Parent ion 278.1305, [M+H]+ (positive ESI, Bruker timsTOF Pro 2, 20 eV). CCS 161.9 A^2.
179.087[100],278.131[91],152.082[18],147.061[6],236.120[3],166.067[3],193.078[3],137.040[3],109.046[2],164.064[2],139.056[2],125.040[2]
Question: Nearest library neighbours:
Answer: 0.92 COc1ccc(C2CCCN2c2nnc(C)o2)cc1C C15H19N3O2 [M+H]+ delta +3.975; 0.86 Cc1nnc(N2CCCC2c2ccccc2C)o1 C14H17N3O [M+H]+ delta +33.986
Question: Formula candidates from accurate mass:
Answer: C15H20NO2P (+0.2 ppm), C14H16FN3O2 (+2.1 ppm), C11H17F2N3O3 (-2.1 ppm), C11H20ClF4N (+4.3 ppm), C8H18F3N3O4 (-6.2 ppm); 17 CHNOPSFCl formulas within 10 ppm
Question: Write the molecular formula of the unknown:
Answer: C14H16FN3O2
Question: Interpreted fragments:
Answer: 236.120 C12H15FN3O+, 179.087 C11H12FO+, 166.067 C9H9FNO+, 147.061 C10H8F+, 137.040 C8H6FO+
Question: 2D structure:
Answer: c1cc(OC)c(F)cc1C1CCCN1c1nnc(C)o1
Question: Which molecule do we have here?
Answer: 2-[2-(3-fluoro-4-methoxyphenyl)pyrrolidin-1-yl]-5-methyl-1,3,4-oxadiazole
